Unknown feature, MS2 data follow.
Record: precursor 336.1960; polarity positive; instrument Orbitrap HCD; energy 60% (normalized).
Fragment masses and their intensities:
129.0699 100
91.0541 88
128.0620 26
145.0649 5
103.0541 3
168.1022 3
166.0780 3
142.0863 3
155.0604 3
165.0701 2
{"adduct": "[M+H]+", "neutral_mass": "335.1885", "formula": "C22H25NO2", "rdbe": "11", "groups": "carboxylic acid; tertiary amine; benzene ring; piperidine", "smiles": "O=C(O)C1CCCN(CCC=C(c2ccccc2)c2ccccc2)C1"}
